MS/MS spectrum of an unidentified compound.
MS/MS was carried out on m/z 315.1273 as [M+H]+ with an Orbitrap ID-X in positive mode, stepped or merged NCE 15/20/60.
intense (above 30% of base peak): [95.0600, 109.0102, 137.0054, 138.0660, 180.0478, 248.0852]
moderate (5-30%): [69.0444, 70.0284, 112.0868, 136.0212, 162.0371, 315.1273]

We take [M+H]+, so the intact neutral weighs 315.1273 - 1.0073 = 314.1200 Da.
Formula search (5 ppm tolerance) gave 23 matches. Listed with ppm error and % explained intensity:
C16H18N4OS -0.3 ppm, 100%
C10H17F3N4O4 -0.5 ppm, 40%
C15H20ClFN2O2 +0.9 ppm, 33%
C8H20ClFN8S -1.3 ppm, 59%
C13H19FN4O2S -4.0 ppm, 100%
Candidate C16H18N4OS preferred (-0.3 ppm, RDBE 10); candidates such as C13H19FN4O2S achieve the same coverage only with more heteroatom kinds.
The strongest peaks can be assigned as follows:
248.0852 C12H14N3OS+, loss of C4H5N
180.0478 C9H10NOS+, loss of C7H9N3
162.0371 C9H8NS+, loss of C7H11N3O
138.0660 C6H8N3O+, loss of C10H11NS
137.0054 C7H5OS+, loss of C9H14N4
109.0102 C6H5S+, loss of C10H14N4O
95.0600 C5H7N2+, loss of C11H12N2OS
Substructure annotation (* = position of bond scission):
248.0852 *C(CC(=O)NCCn1cccn1)c1ccsc1
180.0478 *CCNC(=O)CC(*)c1ccsc1
162.0371 *C(c1ccsc1)n1cccc1
138.0660 *C(=O)NCCn1cccn1
Hence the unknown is O=C(CC(c1ccsc1)n1cccc1)NCCn1cccn1, corresponding to C16H18N4OS.
